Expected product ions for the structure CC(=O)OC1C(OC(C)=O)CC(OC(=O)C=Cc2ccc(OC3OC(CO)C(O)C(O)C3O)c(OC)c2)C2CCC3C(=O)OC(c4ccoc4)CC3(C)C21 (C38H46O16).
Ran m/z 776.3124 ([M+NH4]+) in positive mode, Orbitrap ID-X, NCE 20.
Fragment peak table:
abundant [>30%] at m/z 177.0550 [C10H9O3+].
less abundant [5-30%] at m/z 283.1339 [C18H19O3+].
low abundance [<5%] at m/z 189.0914 [C12H13O2+] 237.1282 301.1447 [C18H21O4+].
